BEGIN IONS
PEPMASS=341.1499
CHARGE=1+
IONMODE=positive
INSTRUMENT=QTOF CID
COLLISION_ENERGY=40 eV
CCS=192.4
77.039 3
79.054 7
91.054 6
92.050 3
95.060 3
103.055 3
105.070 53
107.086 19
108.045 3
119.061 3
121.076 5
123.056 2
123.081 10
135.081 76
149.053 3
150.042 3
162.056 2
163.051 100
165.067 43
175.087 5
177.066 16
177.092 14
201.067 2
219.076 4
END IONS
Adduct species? [M+H]+
So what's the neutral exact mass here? 340.1423
Deduce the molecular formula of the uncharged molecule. C19H20N2O4
Identify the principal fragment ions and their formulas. 165.067 C8H9N2O2+, 163.051 C8H7N2O2+, 135.081 C9H11O+, 107.086 C8H11+, 105.070 C8H9+
Functional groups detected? amide; benzene ring
In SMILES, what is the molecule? Cc1ccc(OCCC(=O)Nc2ccc3c(c2)oc(=O)n3C)cc1C
